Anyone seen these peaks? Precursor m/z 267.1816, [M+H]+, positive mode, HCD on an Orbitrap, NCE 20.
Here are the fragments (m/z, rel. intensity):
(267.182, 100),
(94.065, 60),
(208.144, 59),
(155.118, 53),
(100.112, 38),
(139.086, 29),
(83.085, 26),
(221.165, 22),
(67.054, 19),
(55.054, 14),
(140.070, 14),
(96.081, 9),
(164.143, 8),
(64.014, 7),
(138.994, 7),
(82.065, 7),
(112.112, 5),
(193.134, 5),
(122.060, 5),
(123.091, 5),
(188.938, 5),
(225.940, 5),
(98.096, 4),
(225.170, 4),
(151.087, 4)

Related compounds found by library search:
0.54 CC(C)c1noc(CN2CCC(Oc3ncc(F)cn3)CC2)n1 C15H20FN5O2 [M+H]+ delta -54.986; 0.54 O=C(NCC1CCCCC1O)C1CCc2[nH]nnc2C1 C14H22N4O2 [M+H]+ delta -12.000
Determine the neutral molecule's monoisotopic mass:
266.1743
Give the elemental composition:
C13H22N4O2
Can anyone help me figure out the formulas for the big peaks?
100.112 C6H14N+; 94.065 C6H8N+; 83.085 C6H11+; 67.054 C5H7+; 55.054 C4H7+
Degrees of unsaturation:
5
What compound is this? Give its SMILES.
CC(C)CC(O)CNC(=O)Cn1cc(C2CC2)nn1
